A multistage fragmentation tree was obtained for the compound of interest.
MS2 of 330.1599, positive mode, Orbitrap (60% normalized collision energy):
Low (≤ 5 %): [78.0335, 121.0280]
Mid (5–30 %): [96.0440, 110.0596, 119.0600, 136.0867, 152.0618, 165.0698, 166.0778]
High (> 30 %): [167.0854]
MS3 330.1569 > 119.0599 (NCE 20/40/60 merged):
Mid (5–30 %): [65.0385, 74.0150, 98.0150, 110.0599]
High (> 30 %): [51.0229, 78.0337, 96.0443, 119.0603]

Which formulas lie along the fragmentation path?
C21H20N3O+ -(C14H13NO)-> C7H7N2+
Ion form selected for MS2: [M+H]+. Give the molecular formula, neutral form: C21H19N3O. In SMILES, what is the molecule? CC(=NNC(=O)C(c1ccccc1)c1ccccc1)c1ccccn1.
